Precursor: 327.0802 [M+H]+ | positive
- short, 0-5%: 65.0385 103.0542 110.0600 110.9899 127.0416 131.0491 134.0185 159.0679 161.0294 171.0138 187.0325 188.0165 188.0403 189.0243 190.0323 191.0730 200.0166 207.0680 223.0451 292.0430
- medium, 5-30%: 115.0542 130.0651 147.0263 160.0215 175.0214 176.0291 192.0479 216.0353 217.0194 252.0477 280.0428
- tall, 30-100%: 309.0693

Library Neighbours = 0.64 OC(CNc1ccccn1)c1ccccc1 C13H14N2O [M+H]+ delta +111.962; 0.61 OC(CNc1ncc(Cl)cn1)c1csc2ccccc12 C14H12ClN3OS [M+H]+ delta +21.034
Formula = C17H14N2O3S
Fragments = 309.0693 C17H13N2O2S+; 176.0291 C10H8OS+; 147.0263 C9H7S+
Groups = alcohol; benzene ring; furan; thiophene
Smiles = OC(CNc1nc2ccccc2o1)c1ccc(-c2ccco2)s1
Instrument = Orbitrap ID-X, MSn scans merged into one pseudo-MS2
Collision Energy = merged NCE 15/20/40/60
